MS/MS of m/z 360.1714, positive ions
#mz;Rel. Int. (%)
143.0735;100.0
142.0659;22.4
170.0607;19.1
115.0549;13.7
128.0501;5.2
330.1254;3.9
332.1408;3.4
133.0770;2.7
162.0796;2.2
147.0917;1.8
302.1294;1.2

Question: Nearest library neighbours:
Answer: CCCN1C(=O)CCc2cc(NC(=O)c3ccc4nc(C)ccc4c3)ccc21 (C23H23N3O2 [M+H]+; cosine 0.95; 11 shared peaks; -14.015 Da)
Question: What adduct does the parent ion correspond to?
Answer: [M+H]+
Question: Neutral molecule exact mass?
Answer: 359.1634
Question: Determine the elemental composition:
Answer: C22H21N3O2
Question: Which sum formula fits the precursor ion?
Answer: C22H22N3O2+
Question: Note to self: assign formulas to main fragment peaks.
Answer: 170.0607 C11H8NO+; 143.0735 C10H9N+; 142.0659 C10H8N+
Question: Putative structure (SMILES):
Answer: CCN1C(=O)CCc2cc(NC(=O)c3ccc4nc(C)ccc4c3)ccc21
Question: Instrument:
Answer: Bruker timsTOF Pro 2
Question: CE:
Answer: 60 eV
Question: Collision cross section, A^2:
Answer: 201.8
